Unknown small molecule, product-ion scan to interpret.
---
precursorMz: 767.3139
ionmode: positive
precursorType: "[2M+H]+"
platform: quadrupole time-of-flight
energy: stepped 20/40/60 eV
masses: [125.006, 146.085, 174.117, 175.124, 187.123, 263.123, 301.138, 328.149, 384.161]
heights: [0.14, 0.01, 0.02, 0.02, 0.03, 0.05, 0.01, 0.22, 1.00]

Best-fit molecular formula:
C18H21N7OS
Propose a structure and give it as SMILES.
Cc1cscc1C(=O)NCC12CCCC1CN(c1ccc3nnnn3n1)C2
